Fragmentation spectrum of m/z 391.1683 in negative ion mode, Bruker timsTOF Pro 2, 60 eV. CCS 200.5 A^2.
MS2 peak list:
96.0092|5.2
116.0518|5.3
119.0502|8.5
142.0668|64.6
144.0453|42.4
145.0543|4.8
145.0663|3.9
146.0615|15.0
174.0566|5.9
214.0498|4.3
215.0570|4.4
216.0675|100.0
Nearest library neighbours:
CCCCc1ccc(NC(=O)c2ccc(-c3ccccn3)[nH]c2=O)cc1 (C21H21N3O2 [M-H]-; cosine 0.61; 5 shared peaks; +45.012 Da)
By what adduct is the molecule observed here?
[M-H]-
What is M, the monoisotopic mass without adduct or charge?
392.1736
Which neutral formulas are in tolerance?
C16H24N8O2S (+3.3 ppm), C23H24N2O4 (+5.0 ppm), C13H25F5N6S (-6.6 ppm), C22H27F2O2P (+10.0 ppm); 106 CHNOPSFCl formulas within 10 ppm
What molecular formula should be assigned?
C23H24N2O4
Determine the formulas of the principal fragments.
216.0675 C12H10NO3-, 144.0453 C9H6NO-, 142.0668 C10H8N-
Name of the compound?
methyl 2-(2,3-dihydro-1-benzofuran-5-yl)-2-[3-(1H-indol-3-yl)butanamido]acetate
Elucidated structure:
COC(=O)C(NC(=O)CC(C)c1c[nH]c2ccccc12)c1ccc2c(c1)CCO2
